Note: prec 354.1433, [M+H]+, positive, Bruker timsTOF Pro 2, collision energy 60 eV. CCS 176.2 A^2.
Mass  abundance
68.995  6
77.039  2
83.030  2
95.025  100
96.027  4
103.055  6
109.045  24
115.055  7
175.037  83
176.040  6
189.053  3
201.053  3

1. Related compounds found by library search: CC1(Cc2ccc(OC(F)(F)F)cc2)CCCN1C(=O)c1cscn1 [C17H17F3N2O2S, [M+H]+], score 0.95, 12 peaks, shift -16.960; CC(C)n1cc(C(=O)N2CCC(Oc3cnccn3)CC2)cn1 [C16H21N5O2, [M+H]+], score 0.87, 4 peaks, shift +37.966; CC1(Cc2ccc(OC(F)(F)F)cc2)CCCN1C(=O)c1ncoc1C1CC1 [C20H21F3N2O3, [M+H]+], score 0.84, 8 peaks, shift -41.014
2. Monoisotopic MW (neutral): 353.1351
3. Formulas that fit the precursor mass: C10H18F3N9S (+0.6 ppm), C17H18F3N3O2 (+2.6 ppm), C13H25FN3O3PS (+6.2 ppm), C12H19N9O2S (-6.3 ppm); 66 CHNOPSFCl formulas within 10 ppm
4. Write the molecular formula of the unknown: C17H18F3N3O2
5. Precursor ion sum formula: C17H19F3N3O2+
6. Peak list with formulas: 175.037 C8H6F3O+; 103.055 C8H7+; 68.995 CF3+
7. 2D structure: CC1(Cc2ccc(OC(F)(F)F)cc2)CCCN1C(=O)c1cn[nH]c1
8. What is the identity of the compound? 4-(2-methyl-2-{[4-(trifluoromethoxy)phenyl]methyl}pyrrolidine-1-carbonyl)-1H-pyrazole
